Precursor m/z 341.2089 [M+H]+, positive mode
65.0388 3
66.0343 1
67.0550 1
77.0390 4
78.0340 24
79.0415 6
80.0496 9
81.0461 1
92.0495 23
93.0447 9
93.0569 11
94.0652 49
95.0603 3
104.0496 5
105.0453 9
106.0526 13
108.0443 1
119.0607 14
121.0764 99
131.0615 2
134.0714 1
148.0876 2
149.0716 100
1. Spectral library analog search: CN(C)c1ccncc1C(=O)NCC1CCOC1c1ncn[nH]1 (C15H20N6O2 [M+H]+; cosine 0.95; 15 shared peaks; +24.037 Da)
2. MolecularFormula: C18H24N6O
3. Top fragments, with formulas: 149.0716 C8H9N2O+; 121.0764 C7H9N2+; 119.0607 C7H7N2+; 106.0526 C6H6N2+; 94.0652 C6H8N+; 93.0569 C6H7N+; 92.0495 C6H6N+; 78.0340 C5H4N+
4. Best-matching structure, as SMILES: Cc1ccc(N2CCCN(C(=O)c3cnccc3N(C)C)CC2)nn1
5. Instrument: Bruker timsTOF Pro 2
6. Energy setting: 60 eV
7. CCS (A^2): 175.7
